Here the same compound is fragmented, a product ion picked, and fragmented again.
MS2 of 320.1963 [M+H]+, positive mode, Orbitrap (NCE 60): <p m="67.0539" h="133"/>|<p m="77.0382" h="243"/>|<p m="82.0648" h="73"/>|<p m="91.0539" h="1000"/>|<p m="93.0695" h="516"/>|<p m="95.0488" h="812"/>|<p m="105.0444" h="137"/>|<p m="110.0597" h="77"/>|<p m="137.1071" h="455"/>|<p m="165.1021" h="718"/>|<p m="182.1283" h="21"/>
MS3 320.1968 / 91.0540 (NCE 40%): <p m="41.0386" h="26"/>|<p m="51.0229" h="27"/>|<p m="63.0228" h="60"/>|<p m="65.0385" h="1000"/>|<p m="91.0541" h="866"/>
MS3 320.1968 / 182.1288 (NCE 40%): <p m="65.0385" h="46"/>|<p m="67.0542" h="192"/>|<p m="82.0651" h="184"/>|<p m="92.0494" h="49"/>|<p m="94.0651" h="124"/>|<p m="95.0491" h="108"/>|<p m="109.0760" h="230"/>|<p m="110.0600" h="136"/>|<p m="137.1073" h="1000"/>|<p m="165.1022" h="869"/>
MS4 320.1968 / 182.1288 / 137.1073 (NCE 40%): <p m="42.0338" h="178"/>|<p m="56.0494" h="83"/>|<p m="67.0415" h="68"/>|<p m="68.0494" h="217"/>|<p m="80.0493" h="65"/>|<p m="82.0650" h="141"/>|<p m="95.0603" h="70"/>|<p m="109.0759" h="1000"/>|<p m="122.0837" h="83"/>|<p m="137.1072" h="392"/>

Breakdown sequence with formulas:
C17H26N3O3+, minus C10H19N3O3 gives C7H7+
C17H26N3O3+, minus C8H10O2 gives C9H16N3O+, minus CH3NO gives C8H13N2+
1. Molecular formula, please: C17H25N3O3
2. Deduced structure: O=C(NCc1c(CC)c(CC)n[nH]c1=O)C1CC12CCOCC2
